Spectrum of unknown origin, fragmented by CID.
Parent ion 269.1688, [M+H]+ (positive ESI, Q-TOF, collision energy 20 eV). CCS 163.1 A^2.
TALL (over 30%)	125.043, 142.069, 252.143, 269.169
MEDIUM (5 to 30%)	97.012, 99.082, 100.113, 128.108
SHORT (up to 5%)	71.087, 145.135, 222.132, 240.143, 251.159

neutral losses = H3N (ammonia) to 252.143
formula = C14H24N2OS
smiles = CCC(CC)(CN)C(=O)NC(C)Cc1cccs1
